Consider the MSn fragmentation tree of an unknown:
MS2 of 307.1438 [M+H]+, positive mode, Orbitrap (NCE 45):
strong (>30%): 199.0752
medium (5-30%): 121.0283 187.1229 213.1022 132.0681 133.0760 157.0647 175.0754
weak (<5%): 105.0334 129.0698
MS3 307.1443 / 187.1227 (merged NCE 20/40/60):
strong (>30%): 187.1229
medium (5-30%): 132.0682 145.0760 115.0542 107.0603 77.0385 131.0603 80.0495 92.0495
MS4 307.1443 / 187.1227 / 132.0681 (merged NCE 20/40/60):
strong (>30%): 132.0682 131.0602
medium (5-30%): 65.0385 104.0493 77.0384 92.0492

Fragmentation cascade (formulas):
C19H19N2O2+, minus C7H4O2 gives C12H15N2+, minus C4H7 gives C8H8N2+
FORMULA	C19H18N2O2
SMILES	Nc1ccccc1NC1=C2C(=O)c3ccccc3OC2CCC1
